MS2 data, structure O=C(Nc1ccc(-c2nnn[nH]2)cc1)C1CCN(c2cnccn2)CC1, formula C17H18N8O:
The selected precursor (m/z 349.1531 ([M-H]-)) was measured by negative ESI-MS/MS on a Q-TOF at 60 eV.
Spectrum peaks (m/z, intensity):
94.0408 100
103.0423 50
104.0504 42
117.0459 42
120.0570 17
162.1028 16
116.0505 15
131.0368 8
93.0454 7
130.0294 7
108.0573 7
205.1094 7
132.0455 7
187.0998 6
106.0659 6
133.0781 5
170.0616 5
144.0578 4
118.0412 4
102.0358 4
CCS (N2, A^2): 196.3
